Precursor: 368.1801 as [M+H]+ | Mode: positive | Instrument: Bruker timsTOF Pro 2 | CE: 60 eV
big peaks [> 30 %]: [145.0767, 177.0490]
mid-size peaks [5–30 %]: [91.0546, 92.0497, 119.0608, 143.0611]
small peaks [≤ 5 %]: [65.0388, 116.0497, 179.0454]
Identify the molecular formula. C21H25N3OS. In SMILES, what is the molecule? CC(CCc1ccccc1)NC(=O)CSC(C)c1nc2ccccc2[nH]1.
